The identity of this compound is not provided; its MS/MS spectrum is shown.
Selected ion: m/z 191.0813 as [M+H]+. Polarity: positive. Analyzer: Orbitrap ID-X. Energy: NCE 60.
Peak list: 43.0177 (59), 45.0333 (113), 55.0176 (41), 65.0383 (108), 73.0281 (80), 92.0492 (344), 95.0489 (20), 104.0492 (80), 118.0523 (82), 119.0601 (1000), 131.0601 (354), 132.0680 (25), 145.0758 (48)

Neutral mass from [M+H]+: 191.0813 - 1.0073 = 190.0740 Da.
Note: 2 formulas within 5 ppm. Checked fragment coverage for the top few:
C10H10N2O2 -1.1 ppm, 100%
C5H11ClN6 +3.4 ppm, 5%
The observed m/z 119.0601 matches C7H7N2+, which is contained in C10H10N2O2 and absent from C5H11ClN6.
Formula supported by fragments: C10H10N2O2, -1.1 ppm, RDBE 7.
Subformula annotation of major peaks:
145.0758 C9H9N2+, loss of formic acid (or H2O + CO) (CH2O2)
131.0601 C8H7N2+, loss of acetic acid (C2H4O2)
119.0601 C7H7N2+, loss of C3H4O2
118.0523 C7H6N2+, loss of C3H5O2
73.0281 C3H5O2+, loss of C7H6N2
55.0176 C3H3O+, loss of C7H8N2O
45.0333 C2H5O+, loss of C8H6N2O
43.0177 C2H3O+, loss of C8H8N2O
Interpreted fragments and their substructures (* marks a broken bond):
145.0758 *CCn1cnc2ccccc21
131.0601 *Cn1cnc2ccccc21
119.0601 *n1cnc2ccccc21
118.0523 *n1cnc2ccccc21
Verdict: O=C(O)CCn1cnc2ccccc21 (formula C10H10N2O2).
